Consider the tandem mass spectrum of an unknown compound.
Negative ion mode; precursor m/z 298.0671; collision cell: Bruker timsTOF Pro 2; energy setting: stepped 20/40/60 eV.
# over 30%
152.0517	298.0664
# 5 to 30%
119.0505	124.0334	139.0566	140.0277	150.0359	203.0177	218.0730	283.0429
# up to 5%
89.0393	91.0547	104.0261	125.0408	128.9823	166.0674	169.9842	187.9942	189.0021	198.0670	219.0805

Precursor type [M-H]-; M(neutral) = 298.0671 + 1.0073 = 299.0744 Da.
My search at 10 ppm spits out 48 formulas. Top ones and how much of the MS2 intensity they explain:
C12H14FN3O3S +1.3 ppm, 100%
C7H9F4N7O2 -3.4 ppm, 96%
C7H15ClFN7OS +4.2 ppm, 98%
C8H13F3N5O2P -5.1 ppm, 100%
C15H13N3O2S +5.1 ppm, 100%
Both C12H14FN3O3S and C15H13N3O2S annotate the same product ions, yet the formula is C12H14FN3O3S (+1.3 ppm, RDBE 7).
Assign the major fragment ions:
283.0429 C11H10FN3O3S-, loss of a methyl radical (CH3)
139.0566 C8H8FO-, loss of C4H5N3O2S
125.0408 C7H6FO-, loss of C5H7N3O2S
119.0505 C8H7O-, loss of C4H6FN3O2S
Parts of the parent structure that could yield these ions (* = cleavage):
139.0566 *c1ccc(OC)c(F)c1C
119.0505 *c1ccc(OC)c(*)c1C
On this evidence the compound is 3-fluoro-4-methoxy-2-methyl-N-(3-methyl-1H-pyrazol-4-yl)benzene-1-sulfonamide (C12H14FN3O3S), SMILES COc1ccc(S(=O)(=O)Nc2c[nH]nc2C)c(C)c1F.
